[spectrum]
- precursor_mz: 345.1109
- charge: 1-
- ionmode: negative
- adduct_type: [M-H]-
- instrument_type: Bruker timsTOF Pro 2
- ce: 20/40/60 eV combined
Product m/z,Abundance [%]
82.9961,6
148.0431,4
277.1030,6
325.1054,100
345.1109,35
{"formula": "C15H23FN2O2S2", "smiles": "CSCCC(O)C(=O)NCC1CC(F)CN1Cc1cccs1"}
